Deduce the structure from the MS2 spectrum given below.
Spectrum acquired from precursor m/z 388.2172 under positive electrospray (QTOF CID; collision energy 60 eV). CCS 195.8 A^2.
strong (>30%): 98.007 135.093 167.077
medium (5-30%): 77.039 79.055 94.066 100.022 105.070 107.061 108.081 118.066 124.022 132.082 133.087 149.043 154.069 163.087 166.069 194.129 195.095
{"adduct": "[M+H]+", "fragments": "167.077 C9H13NS+; 166.069 C9H12NS+; 135.093 C8H11N2+; 124.022 C6H6NS+; 98.007 C4H4NS+", "formula": "C20H29N5OS", "rdbe": "9", "groups": "lactam; secondary amine; pyrazole; thiazole", "smiles": "Cc1c(C2C(CNCc3cnc(C4CCCC4)s3)CC(=O)N2C)cnn1C"}
